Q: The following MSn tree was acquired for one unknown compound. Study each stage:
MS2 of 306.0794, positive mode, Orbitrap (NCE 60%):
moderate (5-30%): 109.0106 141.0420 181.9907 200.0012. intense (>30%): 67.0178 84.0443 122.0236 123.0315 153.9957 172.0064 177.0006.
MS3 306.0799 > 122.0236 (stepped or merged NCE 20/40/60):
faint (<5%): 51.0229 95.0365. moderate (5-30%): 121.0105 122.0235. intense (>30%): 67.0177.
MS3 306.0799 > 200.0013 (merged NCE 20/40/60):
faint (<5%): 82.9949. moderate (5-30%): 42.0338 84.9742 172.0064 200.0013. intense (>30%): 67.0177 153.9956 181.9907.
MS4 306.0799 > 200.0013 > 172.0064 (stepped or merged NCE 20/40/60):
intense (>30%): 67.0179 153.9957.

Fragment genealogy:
C15H16NO4S+ -(C9H12O2S)-> C6H4NO2+
C15H16NO4S+ -(C8H10)-> C7H6NO4S+ -(CO)-> C6H6NO3S+
Question: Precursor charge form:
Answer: [M+H]+
Question: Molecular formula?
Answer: C15H15NO4S
Question: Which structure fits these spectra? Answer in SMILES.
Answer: CCOC(=O)c1c(C)[nH]c(=O)c(Sc2ccccc2)c1O
